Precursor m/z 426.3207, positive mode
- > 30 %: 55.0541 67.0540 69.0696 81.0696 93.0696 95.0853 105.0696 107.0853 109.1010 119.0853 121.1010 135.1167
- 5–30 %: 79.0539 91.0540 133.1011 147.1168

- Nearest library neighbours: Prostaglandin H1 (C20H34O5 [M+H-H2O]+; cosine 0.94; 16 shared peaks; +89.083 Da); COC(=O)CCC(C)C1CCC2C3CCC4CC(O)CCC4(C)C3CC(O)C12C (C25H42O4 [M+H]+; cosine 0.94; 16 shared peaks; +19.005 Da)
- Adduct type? [M+NH4]+
- What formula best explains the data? C24H40O5
- Tentative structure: C=C1CCC2C(C)(C)C(O)CCC2(C)C1CCC(C)CCOC(=O)CCC(=O)O
- MS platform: Orbitrap ID-X
- Energy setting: NCE 60
